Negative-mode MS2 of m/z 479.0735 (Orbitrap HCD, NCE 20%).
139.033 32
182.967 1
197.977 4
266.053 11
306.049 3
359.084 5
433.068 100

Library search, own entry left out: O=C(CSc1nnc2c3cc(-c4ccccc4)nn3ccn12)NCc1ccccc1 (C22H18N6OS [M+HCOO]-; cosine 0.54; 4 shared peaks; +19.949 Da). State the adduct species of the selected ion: [M+HCOO]-. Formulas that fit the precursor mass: C18H19ClN6OS2 (+0.6 ppm), C14H17F2N6O4PS (+3.5 ppm), C11H23Cl2F3N4O4S (-3.7 ppm); 163 CHNOPSFCl formulas within 5 ppm. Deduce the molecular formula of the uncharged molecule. C18H19ClN6OS2. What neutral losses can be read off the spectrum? CH2O2 (formic acid from the adduct) to 433.068. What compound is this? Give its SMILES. Cc1cc(C)nc(SCc2nnc(SCC(=O)Nc3cccc(Cl)c3)n2C)n1.
